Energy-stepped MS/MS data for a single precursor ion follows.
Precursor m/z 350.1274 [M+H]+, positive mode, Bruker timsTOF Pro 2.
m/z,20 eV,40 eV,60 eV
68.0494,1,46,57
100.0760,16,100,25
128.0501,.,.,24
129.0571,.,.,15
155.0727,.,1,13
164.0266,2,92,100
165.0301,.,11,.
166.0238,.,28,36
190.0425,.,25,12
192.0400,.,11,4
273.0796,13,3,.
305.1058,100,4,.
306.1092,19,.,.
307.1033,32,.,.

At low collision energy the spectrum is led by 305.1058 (C16H18ClN2O2+); at high energy, 164.0266 (C9H7ClN+) takes over.
- Propose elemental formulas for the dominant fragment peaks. 305.1058 C16H18ClN2O2+; 273.0796 C15H14ClN2O+; 190.0425 C11H9ClN+; 164.0266 C9H7ClN+; 155.0727 C11H9N+; 129.0571 C9H7N+; 128.0501 C9H6N+; 100.0760 C5H10NO+
- Top-ranked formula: C17H20ClN3O3
- Proposed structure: n1(CCC(=O)N2CC(OC)CC2C(N)=O)ccc2cc(Cl)ccc21
